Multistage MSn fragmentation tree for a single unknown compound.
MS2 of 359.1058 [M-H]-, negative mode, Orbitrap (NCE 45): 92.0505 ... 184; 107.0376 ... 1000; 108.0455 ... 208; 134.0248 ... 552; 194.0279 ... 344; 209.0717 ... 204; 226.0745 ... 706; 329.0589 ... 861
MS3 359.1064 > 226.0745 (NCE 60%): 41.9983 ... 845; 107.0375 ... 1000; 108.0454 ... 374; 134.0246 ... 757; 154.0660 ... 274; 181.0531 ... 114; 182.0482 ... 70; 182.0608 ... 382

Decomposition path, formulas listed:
C18H19N2O4S- -(C5H9O2S)-> C13H10N2O2-
Formula	C18H20N2O4S
Class	Anilides
Smiles	CCOc1ccccc1NC(=O)c1ccccc1NS(=O)(=O)C1CC1
